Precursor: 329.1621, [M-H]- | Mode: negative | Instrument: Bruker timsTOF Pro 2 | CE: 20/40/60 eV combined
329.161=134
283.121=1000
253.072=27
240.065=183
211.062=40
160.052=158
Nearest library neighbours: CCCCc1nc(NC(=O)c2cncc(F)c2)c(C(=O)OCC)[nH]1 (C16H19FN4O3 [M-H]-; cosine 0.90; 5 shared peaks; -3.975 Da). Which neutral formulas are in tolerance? C17H22N4O3 (+0.6 ppm), C15H24F2N4S (+1.2 ppm), C13H26F3N2O2P (+3.0 ppm), C11H27ClN4O5 (+7.2 ppm); 40 CHNOPSFCl formulas within 10 ppm. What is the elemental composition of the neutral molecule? C17H22N4O3. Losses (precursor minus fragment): C2H6O (ethanol) to 283.121. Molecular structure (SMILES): CCCCc1nc(NC(=O)c2cncc(C)c2)c(C(=O)OCC)[nH]1. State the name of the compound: ethyl 2-butyl-4-(5-methylpyridine-3-amido)-1H-imidazole-5-carboxylate.
